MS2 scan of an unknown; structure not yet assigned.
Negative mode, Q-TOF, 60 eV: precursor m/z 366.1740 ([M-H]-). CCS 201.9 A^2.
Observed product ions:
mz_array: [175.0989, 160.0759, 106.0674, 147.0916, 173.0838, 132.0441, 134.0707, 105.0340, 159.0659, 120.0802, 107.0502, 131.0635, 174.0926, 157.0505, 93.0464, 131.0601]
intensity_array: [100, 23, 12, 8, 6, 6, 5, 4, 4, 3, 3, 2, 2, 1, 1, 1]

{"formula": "C20H22FN5O", "groups": "urea, benzene ring, pyridine, aryl fluoride", "smiles": "CC(C)c1nnc2ccc(NC(=O)NC3CC(c4cccc(F)c4)C3)cn12"}
